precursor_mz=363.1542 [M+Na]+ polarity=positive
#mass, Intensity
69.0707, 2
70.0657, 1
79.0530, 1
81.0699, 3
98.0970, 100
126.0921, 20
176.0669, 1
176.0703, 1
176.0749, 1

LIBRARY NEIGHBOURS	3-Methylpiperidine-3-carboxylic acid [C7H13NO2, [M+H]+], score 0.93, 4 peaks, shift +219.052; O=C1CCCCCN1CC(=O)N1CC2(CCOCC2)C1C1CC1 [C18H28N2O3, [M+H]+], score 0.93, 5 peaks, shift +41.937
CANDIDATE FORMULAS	C17H20N6O2 (+0.6 ppm), C12H23F3N6S (-2.1 ppm), C11H25ClN6O4 (+7.1 ppm); 45 CHNOPSFCl formulas within 10 ppm
FORMULA	C17H20N6O2
FRAGMENTS	126.0921 C7H12NO+; 98.0970 C6H12N+
SMILES	c1nn2c(C)cc(C)nc2c1-c1noc(CN2CCCCCC2=O)n1
INSTRUMENT	Bruker timsTOF Pro 2
COLLISION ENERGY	60 eV
CCS	183.6
